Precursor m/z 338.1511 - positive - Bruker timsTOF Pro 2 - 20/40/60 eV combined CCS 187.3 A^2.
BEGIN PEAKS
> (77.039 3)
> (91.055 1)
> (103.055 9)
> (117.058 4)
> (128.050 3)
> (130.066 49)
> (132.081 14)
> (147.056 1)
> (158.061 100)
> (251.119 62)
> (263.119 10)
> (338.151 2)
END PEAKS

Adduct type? [M+H]+. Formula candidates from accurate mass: C13H24ClF4NO2 (+1.9 ppm), C12H24F4NO3P (+2.5 ppm), C19H19N3O3 (+3.5 ppm), C9H20ClF4N7 (+9.9 ppm); 48 CHNOPSFCl formulas within 10 ppm. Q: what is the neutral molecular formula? C19H19N3O3. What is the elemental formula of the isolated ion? C19H20N3O3+. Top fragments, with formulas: 263.119 C17H15N2O+, 251.119 C16H15N2O+, 158.061 C10H8NO+, 132.081 C9H10N+, 130.066 C9H8N+, 128.050 C9H6N+, 117.058 C8H7N+, 77.039 C6H5+. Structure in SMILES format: COC(=O)NCc1ccc(NC(=O)c2cccc3c2ccn3C)cc1. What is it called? methyl N-{[4-(1-methyl-1H-indole-4-amido)phenyl]methyl}carbamate.
